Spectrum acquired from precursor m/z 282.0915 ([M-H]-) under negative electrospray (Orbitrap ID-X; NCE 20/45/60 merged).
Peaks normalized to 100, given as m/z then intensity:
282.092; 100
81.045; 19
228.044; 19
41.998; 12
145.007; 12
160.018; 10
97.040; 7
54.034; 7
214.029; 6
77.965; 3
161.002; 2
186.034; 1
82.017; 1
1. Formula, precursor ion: C12H16N3O3S-
2. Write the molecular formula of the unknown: C12H17N3O3S
3. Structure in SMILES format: CC1CC=CCC1C(=O)NS(=O)(=O)c1ccnn1C
